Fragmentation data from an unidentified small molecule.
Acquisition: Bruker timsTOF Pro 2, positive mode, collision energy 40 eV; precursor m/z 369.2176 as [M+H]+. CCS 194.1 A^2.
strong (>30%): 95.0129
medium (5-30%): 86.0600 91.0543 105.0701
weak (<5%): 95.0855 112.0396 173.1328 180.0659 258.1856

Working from [M+H]+: M = 369.2176 - 1.0073 = 368.2103 Da.
46 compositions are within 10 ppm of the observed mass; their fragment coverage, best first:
C22H28N2O3 +0.9 ppm, 100%
C19H29FN2O4 -2.2 ppm, 100%
C19H32N2O3S -8.3 ppm, 100%
C16H29N6O2P +3.7 ppm, 97%
Tied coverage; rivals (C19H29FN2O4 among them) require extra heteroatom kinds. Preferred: C22H28N2O3, +0.9 ppm, RDBE 10.
Annotated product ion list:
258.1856 C17H24NO+, loss of C5H5NO2
180.0659 C9H10NO3+, loss of C13H19N
112.0396 C5H6NO2+, loss of C17H23NO
105.0701 C8H9+, loss of C14H20N2O3
95.0855 C7H11+, loss of C15H18N2O3
95.0129 C5H3O2+, loss of C17H26N2O
91.0543 C7H7+, loss of C15H22N2O3
86.0600 C4H8NO+, loss of C18H21NO2
On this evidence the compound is 4-[(furan-2-yl)formamido]-N-[(1-phenylcyclohexyl)methyl]butanamide (C22H28N2O3), SMILES O=C(CCCNC(=O)c1ccco1)NCC1(c2ccccc2)CCCCC1.
